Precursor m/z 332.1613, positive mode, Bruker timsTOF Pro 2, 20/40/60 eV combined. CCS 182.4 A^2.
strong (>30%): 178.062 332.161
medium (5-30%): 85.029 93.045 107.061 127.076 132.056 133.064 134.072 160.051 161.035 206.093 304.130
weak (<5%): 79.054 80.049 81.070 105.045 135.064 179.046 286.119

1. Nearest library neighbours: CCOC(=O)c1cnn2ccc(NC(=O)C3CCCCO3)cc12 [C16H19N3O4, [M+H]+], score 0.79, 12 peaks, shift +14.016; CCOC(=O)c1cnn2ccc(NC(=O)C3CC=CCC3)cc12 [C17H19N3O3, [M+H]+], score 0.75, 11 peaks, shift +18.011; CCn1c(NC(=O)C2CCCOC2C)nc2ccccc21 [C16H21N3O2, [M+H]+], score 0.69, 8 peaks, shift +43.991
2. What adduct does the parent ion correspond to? [M+H]+
3. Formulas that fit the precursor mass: C17H21N3O4 (+2.5 ppm), C15H23F2N3OS (+3.1 ppm), C9H25N5O6S (+4.4 ppm); 44 CHNOPSFCl formulas within 10 ppm
4. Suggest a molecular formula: C17H21N3O4
5. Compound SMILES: CCOC(=O)c1cnn2ccc(NC(=O)CCC3CCCO3)cc12
